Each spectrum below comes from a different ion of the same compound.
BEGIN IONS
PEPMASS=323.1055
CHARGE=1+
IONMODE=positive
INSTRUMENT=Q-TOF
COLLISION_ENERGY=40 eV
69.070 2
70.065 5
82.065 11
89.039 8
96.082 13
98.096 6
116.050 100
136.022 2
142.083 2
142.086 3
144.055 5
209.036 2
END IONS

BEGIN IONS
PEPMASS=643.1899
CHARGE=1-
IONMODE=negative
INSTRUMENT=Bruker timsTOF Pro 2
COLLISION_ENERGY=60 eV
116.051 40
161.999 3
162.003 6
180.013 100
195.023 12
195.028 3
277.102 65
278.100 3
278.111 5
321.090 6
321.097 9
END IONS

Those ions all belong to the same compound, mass 322.0982 from 323.1055 as [M+H]+, 322.0986 from 643.1899 as [2M-H]-.
Question: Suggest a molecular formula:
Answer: C15H18N2O4S
Question: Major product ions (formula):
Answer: from the [M+H]+ precursor, 116.050 C8H6N+; 98.096 C6H12N+; 96.082 C6H10N+; 89.039 C7H5+; 82.065 C5H8N+
Question: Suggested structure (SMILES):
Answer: C1(C)CN(S(=O)(=O)c2cc(C#N)ccc2C)CCC1C(=O)O
Question: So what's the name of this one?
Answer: 1-(5-cyano-2-methylbenzenesulfonyl)-3-methylpiperidine-4-carboxylic acid
